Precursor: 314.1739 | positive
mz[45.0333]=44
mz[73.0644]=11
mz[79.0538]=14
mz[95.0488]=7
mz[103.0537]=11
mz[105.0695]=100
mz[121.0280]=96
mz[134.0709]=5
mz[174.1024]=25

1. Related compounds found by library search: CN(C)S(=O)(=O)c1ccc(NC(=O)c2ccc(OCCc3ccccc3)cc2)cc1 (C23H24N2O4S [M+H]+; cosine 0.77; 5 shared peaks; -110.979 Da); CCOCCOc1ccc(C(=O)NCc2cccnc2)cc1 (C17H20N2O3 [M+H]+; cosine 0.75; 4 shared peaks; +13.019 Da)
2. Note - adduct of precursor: [M+H]+
3. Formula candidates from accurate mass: C12H28FN3OS2 (+2.7 ppm), C19H23NO3 (-3.7 ppm), C17H22F3NO (+4.1 ppm), C11H25ClFN5O2 (-4.7 ppm); 15 CHNOPSFCl formulas within 5 ppm
4. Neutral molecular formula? C19H23NO3
5. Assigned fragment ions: 121.0280 C7H5O2+, 105.0695 C8H9+, 103.0537 C8H7+, 79.0538 C6H7+, 45.0333 C2H5O+
6. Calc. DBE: 9
7. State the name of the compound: 4-(2-ethoxyethoxy)-N-(2-phenylethyl)benzamide
8. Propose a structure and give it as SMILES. CCOCCOc1ccc(C(=O)NCCc2ccccc2)cc1
9. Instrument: Orbitrap ID-X
10. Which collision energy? NCE 60
